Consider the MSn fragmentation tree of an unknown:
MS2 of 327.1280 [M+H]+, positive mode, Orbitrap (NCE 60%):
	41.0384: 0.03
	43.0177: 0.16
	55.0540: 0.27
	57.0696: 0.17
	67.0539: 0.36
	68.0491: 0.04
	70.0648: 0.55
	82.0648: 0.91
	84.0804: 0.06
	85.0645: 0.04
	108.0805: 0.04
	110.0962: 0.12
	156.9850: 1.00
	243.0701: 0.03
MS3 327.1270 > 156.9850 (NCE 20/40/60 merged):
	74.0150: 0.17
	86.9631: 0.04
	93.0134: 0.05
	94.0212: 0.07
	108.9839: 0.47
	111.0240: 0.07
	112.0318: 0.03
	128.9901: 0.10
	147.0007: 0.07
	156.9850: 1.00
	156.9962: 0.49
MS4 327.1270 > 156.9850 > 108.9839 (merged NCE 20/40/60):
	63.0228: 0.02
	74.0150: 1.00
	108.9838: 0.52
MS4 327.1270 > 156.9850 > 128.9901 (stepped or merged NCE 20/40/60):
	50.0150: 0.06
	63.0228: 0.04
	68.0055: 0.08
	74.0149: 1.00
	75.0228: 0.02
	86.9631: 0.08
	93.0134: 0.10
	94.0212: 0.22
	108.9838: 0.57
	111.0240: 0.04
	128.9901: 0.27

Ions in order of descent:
C16H21ClFN2O2+ -(C9H18N2O)-> C7H3ClFO+ -(CHFO)-> C6H2Cl+
C16H21ClFN2O2+ -(C9H18N2O)-> C7H3ClFO+ -(CO)-> C6H3ClF+
FORMULA	C16H20ClFN2O2
SMILES	O=C(NC1CCN(C2CCOCC2)C1)c1ccc(F)cc1Cl
